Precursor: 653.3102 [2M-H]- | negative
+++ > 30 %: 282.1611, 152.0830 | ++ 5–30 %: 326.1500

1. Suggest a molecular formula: C18H21N3O3
2. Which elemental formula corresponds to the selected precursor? C36H41N6O6-
3. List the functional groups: carboxylic acid; amide; benzene ring; pyrazole
4. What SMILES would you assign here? c12ccccc1CCC(CC(=O)NC(C(=O)O)c1ccnn1C)C2
5. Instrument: Bruker timsTOF Pro 2
6. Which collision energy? 40 eV
7. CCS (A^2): 257.2
